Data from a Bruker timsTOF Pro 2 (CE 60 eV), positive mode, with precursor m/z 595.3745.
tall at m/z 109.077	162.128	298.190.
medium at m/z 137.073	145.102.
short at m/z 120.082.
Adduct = [2M+H]+
Formula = C18H23N3O
Fragments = 162.128 C11H16N+, 137.073 C7H9N2O+, 109.077 C6H9N2+
Smiles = Cc1n[nH]c(C)c1CC(=O)N1CC(c2ccccc2)CC1C
